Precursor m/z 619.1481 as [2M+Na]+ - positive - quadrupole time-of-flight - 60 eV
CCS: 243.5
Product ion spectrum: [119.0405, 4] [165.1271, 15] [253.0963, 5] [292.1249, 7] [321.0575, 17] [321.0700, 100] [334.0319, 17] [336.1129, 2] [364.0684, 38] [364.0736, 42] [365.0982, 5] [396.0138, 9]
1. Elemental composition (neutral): C13H15FN2O3S
